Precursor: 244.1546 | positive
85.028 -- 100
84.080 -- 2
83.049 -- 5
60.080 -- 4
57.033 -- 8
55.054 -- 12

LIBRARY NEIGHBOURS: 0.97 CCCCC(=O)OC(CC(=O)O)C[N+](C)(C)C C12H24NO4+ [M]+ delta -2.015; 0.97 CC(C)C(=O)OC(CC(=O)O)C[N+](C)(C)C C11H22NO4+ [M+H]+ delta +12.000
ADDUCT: [M]+
FORMULA: C12H22NO4+
FRAGMENTS: 85.028 C4H5O2+; 83.049 C5H7O+; 60.080 C3H10N+; 57.033 C3H5O+; 55.054 C4H7+
DIAGNOSTIC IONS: 85.028 = acylcarnitine marker; 60.080 = protonated trimethylamine
NAME: Tigloyl-L-carnitine (chloride)
SMILES: CC=C(C)C(=O)OC(CC(=O)O)C[N+](C)(C)C
INSTRUMENT: Orbitrap ID-X
COLLISION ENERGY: NCE 60
